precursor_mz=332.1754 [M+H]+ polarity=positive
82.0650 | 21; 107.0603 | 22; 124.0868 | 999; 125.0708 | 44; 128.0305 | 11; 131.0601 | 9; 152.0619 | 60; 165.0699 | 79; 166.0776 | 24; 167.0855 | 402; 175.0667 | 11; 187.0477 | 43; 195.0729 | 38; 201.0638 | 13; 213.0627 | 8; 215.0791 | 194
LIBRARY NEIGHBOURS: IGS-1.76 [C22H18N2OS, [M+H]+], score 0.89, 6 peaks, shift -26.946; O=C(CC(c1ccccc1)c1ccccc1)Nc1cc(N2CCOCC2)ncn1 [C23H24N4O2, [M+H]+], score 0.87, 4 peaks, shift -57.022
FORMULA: C21H21N3O
FRAGMENTS: 167.0855 C13H11+, 165.0699 C13H9+, 124.0868 C6H10N3+
SMILES: Cc1cc(C)nc(NC(=O)CC(c2ccccc2)c2ccccc2)n1
NAME: N-(4,6-dimethylpyrimidin-2-yl)-3,3-diphenylpropanamide
INSTRUMENT: Orbitrap ID-X
COLLISION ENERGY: NCE 60%
